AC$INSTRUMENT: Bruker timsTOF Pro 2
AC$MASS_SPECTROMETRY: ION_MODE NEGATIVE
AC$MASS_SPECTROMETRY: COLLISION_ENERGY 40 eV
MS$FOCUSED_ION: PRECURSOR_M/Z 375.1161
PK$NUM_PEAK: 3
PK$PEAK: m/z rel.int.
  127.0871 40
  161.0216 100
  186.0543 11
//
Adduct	[M+HCOO]-
Neutral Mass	330.1191
Formula	C15H17F3N2O3
Groups	amide; benzene ring; pyrrolidine; trifluoromethyl
Smiles	O=C(N)C1CN(C(=O)COc2cccc(C(F)(F)F)c2)CC1C
